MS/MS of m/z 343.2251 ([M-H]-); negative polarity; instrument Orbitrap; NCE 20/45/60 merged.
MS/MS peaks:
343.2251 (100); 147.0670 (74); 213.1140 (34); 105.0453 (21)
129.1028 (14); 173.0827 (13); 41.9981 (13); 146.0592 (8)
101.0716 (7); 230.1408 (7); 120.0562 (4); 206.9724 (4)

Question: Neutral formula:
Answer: C18H28N6O
Question: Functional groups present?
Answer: amide, tertiary amine, aniline nitrogen, pyrimidine
Question: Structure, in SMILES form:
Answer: CCN(CC)CC(=O)NCC1CC(Nc2ncnc3cc(C)[nH]c23)C1
